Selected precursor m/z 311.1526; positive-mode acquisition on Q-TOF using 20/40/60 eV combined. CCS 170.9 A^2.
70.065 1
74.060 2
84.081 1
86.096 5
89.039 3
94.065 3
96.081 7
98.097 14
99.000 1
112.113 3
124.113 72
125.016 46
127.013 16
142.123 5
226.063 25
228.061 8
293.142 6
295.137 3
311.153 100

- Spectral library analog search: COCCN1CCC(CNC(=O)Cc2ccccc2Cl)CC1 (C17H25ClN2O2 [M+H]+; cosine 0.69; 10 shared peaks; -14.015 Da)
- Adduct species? [M+H]+
- Formula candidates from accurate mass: C16H23ClN2O2 (+1.7 ppm), C10H18N10S (+5.4 ppm), C17H18N4O2 (+7.6 ppm), C13H23FO7 (+8.2 ppm); 32 CHNOPSFCl formulas within 10 ppm
- Best-fit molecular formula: C16H23ClN2O2
- Major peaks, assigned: 293.142 C16H22ClN2O+, 226.063 C11H13ClNO2+, 142.123 C8H16NO+, 125.016 C7H6Cl+, 124.113 C8H14N+, 98.097 C6H12N+, 96.081 C6H10N+, 86.096 C5H12N+
- Substructure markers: 125.016 = chlorobenzyl
- Groups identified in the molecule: amide, alcohol, tertiary amine, benzene ring, piperidine, aryl chloride
- What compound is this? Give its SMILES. O=C(Cc1cccc(Cl)c1)NCC(O)CN1CCCCC1
